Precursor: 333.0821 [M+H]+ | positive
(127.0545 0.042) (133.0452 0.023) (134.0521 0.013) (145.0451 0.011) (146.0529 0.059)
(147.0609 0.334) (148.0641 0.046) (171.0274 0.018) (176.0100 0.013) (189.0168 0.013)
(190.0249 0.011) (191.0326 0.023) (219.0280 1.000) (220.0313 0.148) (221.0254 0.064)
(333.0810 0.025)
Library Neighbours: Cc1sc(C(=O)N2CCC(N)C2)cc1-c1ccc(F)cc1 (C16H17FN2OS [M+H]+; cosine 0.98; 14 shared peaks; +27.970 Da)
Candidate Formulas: C15H19ClFO3P (+1.2 ppm), C9H12F4N4O5 (+1.3 ppm), C15H13FN4O2S (+1.5 ppm), C8H18FN4O5PS (+8.6 ppm), C12H17FN4O2S2 (-8.7 ppm); 88 CHNOPSFCl formulas within 10 ppm
Formula: C15H13FN4O2S
Fragments: 219.0280 C12H8FOS+
Rdbe: 11
Smiles: Cc1sc(C(=O)NCc2n[nH]c(=O)[nH]2)cc1-c1ccc(F)cc1
Instrument: Bruker timsTOF Pro 2
Collision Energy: stepped 20/40/60 eV
Ccs: 183.3
